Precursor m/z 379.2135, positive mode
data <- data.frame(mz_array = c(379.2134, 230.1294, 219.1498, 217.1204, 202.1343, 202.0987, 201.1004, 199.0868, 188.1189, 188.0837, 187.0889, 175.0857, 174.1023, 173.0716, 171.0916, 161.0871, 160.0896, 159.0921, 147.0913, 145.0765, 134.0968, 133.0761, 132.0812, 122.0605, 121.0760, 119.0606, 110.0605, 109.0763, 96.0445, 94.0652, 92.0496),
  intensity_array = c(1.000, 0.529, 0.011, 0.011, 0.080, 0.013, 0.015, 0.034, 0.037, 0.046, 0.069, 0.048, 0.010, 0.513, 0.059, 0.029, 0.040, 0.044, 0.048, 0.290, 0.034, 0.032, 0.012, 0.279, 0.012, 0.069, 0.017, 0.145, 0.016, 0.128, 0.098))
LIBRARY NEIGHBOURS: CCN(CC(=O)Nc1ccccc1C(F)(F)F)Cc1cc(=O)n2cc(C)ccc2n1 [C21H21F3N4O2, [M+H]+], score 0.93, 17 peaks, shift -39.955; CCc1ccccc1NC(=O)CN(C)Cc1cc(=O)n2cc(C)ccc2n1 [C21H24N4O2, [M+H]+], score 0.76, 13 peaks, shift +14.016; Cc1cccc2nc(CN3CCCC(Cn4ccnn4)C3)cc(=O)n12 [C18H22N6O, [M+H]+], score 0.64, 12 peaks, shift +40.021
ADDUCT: [M+H]+
FORMULA: C22H26N4O2
FRAGMENTS: 230.1294 C13H16N3O+; 202.1343 C12H16N3+; 187.0889 C11H11N2O+; 175.0857 C10H11N2O+; 173.0716 C10H9N2O+; 171.0916 C11H11N2+; 145.0765 C9H9N2+; 119.0606 C7H7N2+
SMILES: CCN(CC(=O)Nc1c(C)cccc1C)Cc1cc(=O)n2cccc(C)c2n1
NAME: N-(2,6-dimethylphenyl)-2-[ethyl({9-methyl-4-oxo-4H-pyrido[1,2-a]pyrimidin-2-yl}methyl)amino]acetamide
INSTRUMENT: Bruker timsTOF Pro 2
COLLISION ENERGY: 20/40/60 eV combined
CCS: 192.8
